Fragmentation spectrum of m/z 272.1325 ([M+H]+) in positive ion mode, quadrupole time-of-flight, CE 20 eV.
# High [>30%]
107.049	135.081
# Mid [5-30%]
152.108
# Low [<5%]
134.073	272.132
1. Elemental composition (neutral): C13H21NO3S
2. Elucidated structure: CCCCS(=O)(=O)NCCCc1ccc(O)cc1
